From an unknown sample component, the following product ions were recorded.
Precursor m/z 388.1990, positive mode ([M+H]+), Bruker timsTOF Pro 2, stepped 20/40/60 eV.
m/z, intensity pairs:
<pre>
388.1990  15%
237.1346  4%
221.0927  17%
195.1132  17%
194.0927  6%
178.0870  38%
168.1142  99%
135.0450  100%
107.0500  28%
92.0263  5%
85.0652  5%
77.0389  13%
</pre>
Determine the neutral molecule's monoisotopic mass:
387.1907
Which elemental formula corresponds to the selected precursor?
C19H26N5O4+
Diagnostic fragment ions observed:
135.0450 = methylenedioxybenzyl or methoxybenzoyl; 77.0389 = phenyl
Which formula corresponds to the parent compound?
C19H25N5O4
Double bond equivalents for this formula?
10
Putative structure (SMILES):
COc1cccc(C(=O)NCCNC(=O)Nc2cnn(CC3CCCO3)c2)c1
